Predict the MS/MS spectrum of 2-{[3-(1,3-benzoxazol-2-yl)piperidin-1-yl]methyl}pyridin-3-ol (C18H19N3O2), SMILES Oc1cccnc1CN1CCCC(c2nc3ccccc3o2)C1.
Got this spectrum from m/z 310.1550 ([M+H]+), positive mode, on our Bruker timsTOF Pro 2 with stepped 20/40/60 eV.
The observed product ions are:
80.0507; 73 [C5H6N+] / 84.0820; 26 [C5H10N+] / 108.0453; 229 [C6H6NO+] / 132.0454; 75 [C8H6NO+] / 133.0526; 45 [C8H7NO+] / 146.0610; 126 [C9H8NO+] / 160.0770; 49 [C10H10NO+] / 170.0610; 23 [C11H8NO+] / 172.0769; 37 [C11H10NO+] / 174.0923; 319 [C11H12NO+] / 186.0924; 342 [C12H12NO+] / 188.1084; 26 [C12H14NO+] / 191.1189; 40 [C11H15N2O+] / 203.1189; 315 [C12H15N2O+] / 215.1191; 57 [C13H15N2O+] / 310.1556; 1000 [C18H20N3O2+]
